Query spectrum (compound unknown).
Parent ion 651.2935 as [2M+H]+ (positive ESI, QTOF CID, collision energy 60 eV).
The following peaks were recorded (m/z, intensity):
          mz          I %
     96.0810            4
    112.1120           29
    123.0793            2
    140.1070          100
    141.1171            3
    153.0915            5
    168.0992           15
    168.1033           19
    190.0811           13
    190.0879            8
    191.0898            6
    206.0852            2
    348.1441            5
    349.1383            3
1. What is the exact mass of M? 325.1426
2. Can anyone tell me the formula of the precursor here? C36H39N6O6+
3. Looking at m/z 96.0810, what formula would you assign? C6H10N+
4. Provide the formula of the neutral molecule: C18H19N3O3
5. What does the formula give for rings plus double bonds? 11
6. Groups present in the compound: lactam; benzene ring; furan
7. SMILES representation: O=C1CCCCCCN1Cc1nc(-c2cc3ccccc3o2)no1
